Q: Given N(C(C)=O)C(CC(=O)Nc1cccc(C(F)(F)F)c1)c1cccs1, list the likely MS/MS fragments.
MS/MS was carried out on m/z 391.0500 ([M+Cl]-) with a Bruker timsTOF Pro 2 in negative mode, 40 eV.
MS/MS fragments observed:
+ [<5%]: m/z 194.0280 [C9H8NO2S-]; 296.0420; 313.0683
++ [5-30%]: m/z 296.0348 [C14H9F3NOS-]; 313.0601
+++ [>30%]: m/z 160.0376 [C7H5F3N-]
CCS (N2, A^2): 184.7
